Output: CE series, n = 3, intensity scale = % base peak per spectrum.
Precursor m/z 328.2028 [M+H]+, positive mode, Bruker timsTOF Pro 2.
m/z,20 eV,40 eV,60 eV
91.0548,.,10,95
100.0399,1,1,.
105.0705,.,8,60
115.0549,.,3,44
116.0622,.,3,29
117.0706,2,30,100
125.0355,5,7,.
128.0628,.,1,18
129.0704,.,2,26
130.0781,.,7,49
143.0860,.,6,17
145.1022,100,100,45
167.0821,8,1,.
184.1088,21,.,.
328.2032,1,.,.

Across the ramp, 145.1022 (C11H13+) is the base peak at the low end and 117.0706 (C9H9+) at the high end.
1. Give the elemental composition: C19H25N3O2
2. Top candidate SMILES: CC(C)c1noc(CCC(=O)NC2CCCCc3ccccc32)n1
